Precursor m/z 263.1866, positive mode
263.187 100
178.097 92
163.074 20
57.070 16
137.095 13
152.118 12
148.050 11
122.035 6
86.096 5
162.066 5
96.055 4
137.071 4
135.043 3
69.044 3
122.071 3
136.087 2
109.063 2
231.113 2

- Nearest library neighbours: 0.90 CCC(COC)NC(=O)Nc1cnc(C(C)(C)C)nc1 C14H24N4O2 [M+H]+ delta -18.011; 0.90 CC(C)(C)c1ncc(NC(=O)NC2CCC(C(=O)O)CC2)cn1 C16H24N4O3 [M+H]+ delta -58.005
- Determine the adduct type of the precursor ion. [M+H]+
- Neutral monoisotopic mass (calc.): 262.1794
- Candidate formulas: C14H22N4O (-0.1 ppm), C14H30S2 (+1.6 ppm), C11H23FN4O2 (-4.5 ppm); 4 CHNOPSFCl formulas within 5 ppm
- Which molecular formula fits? C14H22N4O
- Ion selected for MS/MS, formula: C14H23N4O+
- Functional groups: urea; pyrimidine
- Write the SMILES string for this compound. CC1CC(NC(=O)Nc2cnc(C(C)(C)C)nc2)C1
- So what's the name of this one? 1-(2-tert-butylpyrimidin-5-yl)-3-(3-methylcyclobutyl)urea
- Which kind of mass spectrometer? Orbitrap ID-X, MSn scans merged into one pseudo-MS2
- Energy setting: NCE 15/20/30/40/60 merged
